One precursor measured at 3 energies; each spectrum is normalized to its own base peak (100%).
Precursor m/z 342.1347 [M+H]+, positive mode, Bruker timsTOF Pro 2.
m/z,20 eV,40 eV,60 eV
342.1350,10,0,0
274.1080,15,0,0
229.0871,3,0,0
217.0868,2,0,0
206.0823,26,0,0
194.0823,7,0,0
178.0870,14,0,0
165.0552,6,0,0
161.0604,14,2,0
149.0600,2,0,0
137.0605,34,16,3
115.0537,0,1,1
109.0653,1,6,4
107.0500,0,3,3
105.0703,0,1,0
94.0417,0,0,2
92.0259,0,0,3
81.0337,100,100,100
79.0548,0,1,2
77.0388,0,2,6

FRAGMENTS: 274.1080 C15H16NO4+, 206.0823 C11H12NO3+, 178.0870 C10H12NO2+, 161.0604 C10H9O2+, 137.0605 C8H9O2+, 81.0337 C5H5O+
FORMULA: C19H19NO5
SMILES: COc1ccc(OCC(=O)N(Cc2ccco2)Cc2ccco2)cc1
